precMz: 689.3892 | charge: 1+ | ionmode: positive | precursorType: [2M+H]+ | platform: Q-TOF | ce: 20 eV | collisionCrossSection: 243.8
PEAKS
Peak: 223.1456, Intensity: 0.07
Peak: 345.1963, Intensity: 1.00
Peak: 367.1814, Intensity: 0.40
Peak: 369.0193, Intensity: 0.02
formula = C20H25FN2O2
